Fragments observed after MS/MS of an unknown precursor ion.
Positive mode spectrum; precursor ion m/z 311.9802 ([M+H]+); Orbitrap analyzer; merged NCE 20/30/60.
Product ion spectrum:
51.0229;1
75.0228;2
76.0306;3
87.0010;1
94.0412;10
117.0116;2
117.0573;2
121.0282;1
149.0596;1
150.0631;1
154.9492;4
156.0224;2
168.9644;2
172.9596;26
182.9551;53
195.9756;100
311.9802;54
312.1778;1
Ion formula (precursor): C11H11BrN3OS+
Which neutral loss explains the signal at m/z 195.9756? C3H4N2OS
Top-ranked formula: C11H10BrN3OS
Double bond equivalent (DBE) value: 8
Structural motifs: thioether; benzene ring; aryl bromide
Molecular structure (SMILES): CC(=NNC1=NC(=O)CS1)c1ccc(Br)cc1
